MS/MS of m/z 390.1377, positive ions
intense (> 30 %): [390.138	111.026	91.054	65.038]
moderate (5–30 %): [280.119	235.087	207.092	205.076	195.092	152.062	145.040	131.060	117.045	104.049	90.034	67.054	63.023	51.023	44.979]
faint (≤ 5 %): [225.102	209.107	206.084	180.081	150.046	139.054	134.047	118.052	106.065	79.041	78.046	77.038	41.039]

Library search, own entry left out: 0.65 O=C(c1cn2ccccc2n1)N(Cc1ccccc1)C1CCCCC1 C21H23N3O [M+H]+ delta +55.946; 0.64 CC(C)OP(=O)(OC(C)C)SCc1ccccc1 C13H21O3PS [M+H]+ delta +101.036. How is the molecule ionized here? [M+H]+. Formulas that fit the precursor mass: C12H22ClF6N3O2 (-0.1 ppm), C21H19N5OS (-1.6 ppm), C15H18F3N5O4 (-1.7 ppm), C13H21ClFN9S (-2.3 ppm), C21H16FN5O2 (+4.2 ppm); 56 CHNOPSFCl formulas within 5 ppm. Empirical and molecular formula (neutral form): C21H19N5OS. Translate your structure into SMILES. O=C(NCCc1cccs1)c1nnn(Cc2ccccc2)c1-c1ccncc1. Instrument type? Orbitrap ID-X, MSn scans merged into one pseudo-MS2. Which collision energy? merged NCE 20/40/45/60.
